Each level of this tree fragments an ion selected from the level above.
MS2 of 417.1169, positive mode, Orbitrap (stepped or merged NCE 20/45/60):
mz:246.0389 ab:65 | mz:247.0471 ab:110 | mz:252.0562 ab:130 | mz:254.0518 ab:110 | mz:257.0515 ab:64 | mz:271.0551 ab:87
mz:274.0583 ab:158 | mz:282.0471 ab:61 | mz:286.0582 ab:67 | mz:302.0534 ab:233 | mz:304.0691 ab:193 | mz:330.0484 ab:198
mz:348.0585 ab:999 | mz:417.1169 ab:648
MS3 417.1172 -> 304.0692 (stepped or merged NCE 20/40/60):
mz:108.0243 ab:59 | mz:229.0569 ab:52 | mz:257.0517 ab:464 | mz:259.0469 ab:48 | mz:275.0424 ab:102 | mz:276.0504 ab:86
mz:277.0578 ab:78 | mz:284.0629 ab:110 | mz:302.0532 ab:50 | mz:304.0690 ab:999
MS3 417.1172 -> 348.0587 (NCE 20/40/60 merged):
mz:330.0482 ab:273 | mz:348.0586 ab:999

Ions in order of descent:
C20H16F3N4O3+ -(C5H7NO2)-> C15H9F3N3O+
C20H16F3N4O3+ -(C4H7N)-> C16H9F3N3O3+
Precursor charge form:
[M+H]+
Which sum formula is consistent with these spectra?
C20H15F3N4O3
Compound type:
Organoheterocyclic compounds > Diazanaphthalenes > Naphthyridines
Proper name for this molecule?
Trovafloxacin
Putative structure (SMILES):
NC1C2CN(c3nc4c(cc3F)c(=O)c(C(=O)O)cn4-c3ccc(F)cc3F)CC12
